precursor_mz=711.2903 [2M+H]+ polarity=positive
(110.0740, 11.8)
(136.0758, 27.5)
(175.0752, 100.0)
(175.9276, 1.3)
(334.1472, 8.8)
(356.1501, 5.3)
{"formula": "C20H21NO5", "fragments": "356.1501 C20H22NO5+, 175.0752 C11H11O2+, 136.0758 C8H10NO+", "smiles": "COc1cccc(C(NC(=O)c2cccc(C3CCOC3)c2)C(=O)O)c1", "instrument": "Bruker timsTOF Pro 2", "collision_energy": "60 eV", "ccs": "277.6"}
